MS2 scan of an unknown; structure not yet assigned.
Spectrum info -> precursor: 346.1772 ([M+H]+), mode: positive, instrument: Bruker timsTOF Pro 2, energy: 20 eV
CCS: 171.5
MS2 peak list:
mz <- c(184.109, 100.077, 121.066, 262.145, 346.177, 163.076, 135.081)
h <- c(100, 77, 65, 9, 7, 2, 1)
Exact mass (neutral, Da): 345.1689
What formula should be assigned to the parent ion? C18H24N3O4+
Give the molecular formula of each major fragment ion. 184.109 C8H14N3O2+, 121.066 C8H9O+, 100.077 C5H10NO+
m/z 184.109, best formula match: C8H14N3O2+
Single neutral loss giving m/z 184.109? C10H10O2
Key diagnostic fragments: 121.066 = methoxybenzyl; 100.077 = methylene-morpholinium
Write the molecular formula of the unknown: C18H23N3O4
Unsaturation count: 9
What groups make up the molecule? amide; methoxy; benzene ring; morpholine
Exam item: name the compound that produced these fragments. 3-(4-methoxyphenyl)-1-[(2R,3S)-2-methyl-3-(3-methyl-1,2,4-oxadiazol-5-yl)morpholin-4-yl]propan-1-one
Can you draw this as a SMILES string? c1cc(CCC(=O)N2CCOC(C)C2c2nc(C)no2)ccc1OC
